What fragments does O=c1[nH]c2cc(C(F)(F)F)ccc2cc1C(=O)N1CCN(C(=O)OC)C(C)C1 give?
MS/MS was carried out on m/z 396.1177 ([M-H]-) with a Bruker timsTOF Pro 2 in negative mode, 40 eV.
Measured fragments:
> 30 %: 396.120 [C18H17F3N3O4-] 321.088 320.103 212.034 [C10H5F3NO-]
5–30 %: 303.077 295.070 [C14H10F3N2O2-] 237.028 [C11H4F3N2O-] 211.025
CCS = 192.1
